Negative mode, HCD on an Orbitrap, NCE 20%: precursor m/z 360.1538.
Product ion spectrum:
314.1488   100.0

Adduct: [M+HCOO]-
Formula: C15H20F3N3O
Precursor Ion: C16H21F3N3O3-
Fragments: 314.1488 C15H19F3N3O-
Groups: amide, imidazole, trifluoromethyl
Name: 2-cyclohexyl-N-{[4-(trifluoromethyl)-1H-imidazol-2-yl]methyl}cyclopropane-1-carboxamide
Smiles: c1(CNC(=O)C2CC2C2CCCCC2)ncc(C(F)(F)F)[nH]1
